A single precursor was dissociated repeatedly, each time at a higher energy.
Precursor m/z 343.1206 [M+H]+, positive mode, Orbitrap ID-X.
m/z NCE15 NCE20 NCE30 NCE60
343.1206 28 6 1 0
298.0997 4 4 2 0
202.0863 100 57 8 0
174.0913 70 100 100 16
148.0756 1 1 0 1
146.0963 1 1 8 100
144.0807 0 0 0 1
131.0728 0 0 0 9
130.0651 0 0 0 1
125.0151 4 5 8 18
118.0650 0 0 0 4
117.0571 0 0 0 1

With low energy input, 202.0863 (C12H12NO2+) is the prominent product ion; with high energy input, 146.0963 (C10H12N+) is.
Fragments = 202.0863 C12H12NO2+, 174.0913 C11H12NO+, 146.0963 C10H12N+, 125.0151 C7H6Cl+
Formula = C19H19ClN2O2
Name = N-[(2-CHLOROPHENYL)METHYL]-2-(3,3-DIMETHYL-2-OXO-2,3-DIHYDRO-1H-INDOL-1-YL)ACETAMIDE
Smiles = CC1(C)C(=O)N(CC(=O)NCc2ccccc2Cl)c2ccccc21
